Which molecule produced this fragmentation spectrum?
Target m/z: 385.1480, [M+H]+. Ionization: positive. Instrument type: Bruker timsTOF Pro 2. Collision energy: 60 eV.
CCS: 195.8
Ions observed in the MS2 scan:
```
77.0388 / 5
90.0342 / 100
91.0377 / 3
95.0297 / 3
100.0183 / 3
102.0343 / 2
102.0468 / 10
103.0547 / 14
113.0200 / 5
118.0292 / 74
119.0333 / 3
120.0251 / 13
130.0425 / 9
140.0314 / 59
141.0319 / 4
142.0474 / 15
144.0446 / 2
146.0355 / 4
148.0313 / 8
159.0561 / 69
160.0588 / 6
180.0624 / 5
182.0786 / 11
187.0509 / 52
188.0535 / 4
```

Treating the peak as [M+H]+ leaves a neutral of 385.1480 - 1.0073 = 384.1407 Da.
Of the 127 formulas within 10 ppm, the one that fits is C20H18F2N4O2 (+2.5 ppm, RDBE 13).
Here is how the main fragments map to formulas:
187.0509 C10H7N2O2+, loss of C10H12F2N2
182.0786 C10H10F2N+, loss of C10H9N3O2
180.0624 C10H8F2N+, loss of C10H11N3O2
142.0474 C7H6F2N+, loss of C13H13N3O2
140.0314 C7H4F2N+, loss of C13H15N3O2
118.0292 C7H4NO+, loss of C13H15F2N3O
113.0200 C6H3F2+, loss of C14H16N4O2
90.0342 C6H4N+, loss of C14H15F2N3O2
77.0388 C6H5+, loss of C14H14F2N4O2; phenyl
Give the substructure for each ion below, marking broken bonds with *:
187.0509 *C(=O)c1cccc(-c2nnc(C)o2)c1
182.0786 *C1CCN(c2c(F)cccc2F)C1
180.0624 *C1CCN(c2c(F)cccc2F)C1
118.0292 *NC(=O)c1cccc(*)c1
The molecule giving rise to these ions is Cc1nnc(-c2cccc(C(=O)NC3CCN(c4c(F)cccc4F)C3)c2)o1 (C20H18F2N4O2).
